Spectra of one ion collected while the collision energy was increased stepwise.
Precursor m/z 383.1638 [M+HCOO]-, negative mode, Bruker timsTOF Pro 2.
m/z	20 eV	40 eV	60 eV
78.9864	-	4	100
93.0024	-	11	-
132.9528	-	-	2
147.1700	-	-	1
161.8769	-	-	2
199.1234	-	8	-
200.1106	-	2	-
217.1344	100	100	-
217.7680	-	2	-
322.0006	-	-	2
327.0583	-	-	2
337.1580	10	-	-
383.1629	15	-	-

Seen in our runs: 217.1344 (C13H17N2O-) tops the low-energy scan, 78.9864 (CH3O2S-) tops the high-energy scan.
Empirical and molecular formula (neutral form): C17H26N2O3S. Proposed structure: CCS(=O)(=O)CCNC(=O)NC(C)c1ccc2c(c1)CCCC2. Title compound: 3-[2-(ethanesulfonyl)ethyl]-1-[1-(5,6,7,8-tetrahydronaphthalen-2-yl)ethyl]urea.
